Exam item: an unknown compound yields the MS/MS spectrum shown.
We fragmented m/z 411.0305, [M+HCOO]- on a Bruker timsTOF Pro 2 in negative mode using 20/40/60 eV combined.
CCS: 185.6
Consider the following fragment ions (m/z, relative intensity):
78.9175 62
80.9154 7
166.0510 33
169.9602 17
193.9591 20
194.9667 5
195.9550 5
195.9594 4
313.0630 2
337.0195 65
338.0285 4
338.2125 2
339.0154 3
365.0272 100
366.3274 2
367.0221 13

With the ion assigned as [M+HCOO]-, the free molecule has mass 411.0305 - 44.9982 = 366.0323.
Allowing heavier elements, C14H15BrN4O3 fits at -1.2 ppm (RDBE 9).
Product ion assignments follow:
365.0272 C14H14BrN4O3-, loss of formic acid from the adduct (CH2O2)
78.9175 Br-, loss of C15H16N4O5; bromide
Everything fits n1(-c2ccccc2Br)cc(C(=O)NC2(CO)CCOC2)nn1, a C14H15BrN4O3 molecule.
